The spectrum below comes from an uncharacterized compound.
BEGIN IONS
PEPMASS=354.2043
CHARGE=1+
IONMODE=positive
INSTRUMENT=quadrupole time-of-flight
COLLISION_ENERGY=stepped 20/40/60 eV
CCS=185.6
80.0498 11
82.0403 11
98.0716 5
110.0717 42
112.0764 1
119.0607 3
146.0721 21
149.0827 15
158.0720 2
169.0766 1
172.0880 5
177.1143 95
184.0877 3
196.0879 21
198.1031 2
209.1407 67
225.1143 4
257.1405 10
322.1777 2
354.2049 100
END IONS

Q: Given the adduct [M+H]+, what is the neutral mass? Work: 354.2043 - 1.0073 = 353.1970 Da.
Elemental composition C18H23N7O (+1.7 ppm, RDBE 11), picked from 36 formulas within 10 ppm.
Given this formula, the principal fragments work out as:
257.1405 C14H17N4O+, loss of C4H7N3
209.1407 C10H17N4O+, loss of C8H7N3
196.0879 C12H10N3+, loss of C6H14N4O
177.1143 C9H13N4+, loss of C9H11N3O
149.0827 C7H9N4+, loss of C11H15N3O
146.0721 C8H8N3+, loss of C10H16N4O
110.0717 C5H8N3+, loss of C13H16N4O
82.0403 C3H4N3+, loss of C15H20N4O
80.0498 C5H6N+, loss of C13H18N6O
Which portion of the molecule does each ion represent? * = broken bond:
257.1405 *CN1CC(OC)CC1c1nc(-c2cccnc2)c[nH]1
209.1407 *C1CC(OC)CN1Cc1ncnn1CC
177.1143 *C1CC(*)N(Cc2ncnn2CC)C1
146.0721 *c1nc(-c2cccnc2)c[nH]1
We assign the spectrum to 3-{2-[(2S,4R)-1-[(1-ethyl-1H-1,2,4-triazol-5-yl)methyl]-4-methoxypyrrolidin-2-yl]-1H-imidazol-4-yl}pyridine, formula C18H23N7O, SMILES CCn1ncnc1CN1CC(OC)CC1c1nc(-c2cccnc2)c[nH]1.
